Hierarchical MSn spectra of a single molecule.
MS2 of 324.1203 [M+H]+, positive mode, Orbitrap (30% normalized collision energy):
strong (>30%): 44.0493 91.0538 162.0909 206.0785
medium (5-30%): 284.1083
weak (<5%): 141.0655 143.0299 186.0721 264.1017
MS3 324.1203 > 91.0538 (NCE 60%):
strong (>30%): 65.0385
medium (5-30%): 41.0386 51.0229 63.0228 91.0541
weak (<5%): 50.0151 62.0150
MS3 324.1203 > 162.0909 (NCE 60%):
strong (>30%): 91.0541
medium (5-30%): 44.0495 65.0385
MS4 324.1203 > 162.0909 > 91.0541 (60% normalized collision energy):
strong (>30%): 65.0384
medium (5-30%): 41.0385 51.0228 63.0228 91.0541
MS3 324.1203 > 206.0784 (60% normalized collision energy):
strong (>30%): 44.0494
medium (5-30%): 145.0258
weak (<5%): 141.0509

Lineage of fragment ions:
C17H17F3NO2+ -(C10H10F3NO2)-> C7H7+
C17H17F3NO2+ -(C7H5F3O)-> C10H12NO+ -(C3H5NO)-> C7H7+
C17H17F3NO2+ -(C8H6O)-> C9H11F3NO+
Q: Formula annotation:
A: C17H16F3NO2
Q: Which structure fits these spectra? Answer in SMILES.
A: O=C(Cc1ccccc1)NCCOc1cccc(C(F)(F)F)c1
